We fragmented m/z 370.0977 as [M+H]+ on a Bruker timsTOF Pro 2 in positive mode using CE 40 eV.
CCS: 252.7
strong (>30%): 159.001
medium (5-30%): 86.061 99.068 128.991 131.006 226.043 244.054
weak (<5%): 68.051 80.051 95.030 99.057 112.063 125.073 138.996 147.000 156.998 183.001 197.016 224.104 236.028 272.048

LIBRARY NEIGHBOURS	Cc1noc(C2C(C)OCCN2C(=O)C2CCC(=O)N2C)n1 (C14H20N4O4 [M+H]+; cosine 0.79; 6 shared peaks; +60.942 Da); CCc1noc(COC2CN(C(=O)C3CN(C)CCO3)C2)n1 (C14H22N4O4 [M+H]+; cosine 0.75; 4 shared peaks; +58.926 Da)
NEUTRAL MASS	369.0892
FORMULA	C16H17ClFN3O4
PRECURSOR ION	C16H18ClFN3O4+
SMILES	c1cc(F)c(Cl)cc1OCC(=O)N1CC(O)CC1c1nnc(CC)o1
